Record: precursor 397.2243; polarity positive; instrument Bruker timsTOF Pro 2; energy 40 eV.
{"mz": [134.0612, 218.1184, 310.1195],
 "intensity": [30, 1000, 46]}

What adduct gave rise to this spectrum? [M+H]+. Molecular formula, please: C22H28N4O3. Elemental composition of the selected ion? C22H29N4O3+. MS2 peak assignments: 310.1195 C17H16N3O3+, 218.1184 C13H16NO2+, 134.0612 C8H8NO+. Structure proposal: Cc1nnc(C23CCC2CCN3C(=O)c2ccc(C(=O)NCC(C)(C)C)cc2)o1.
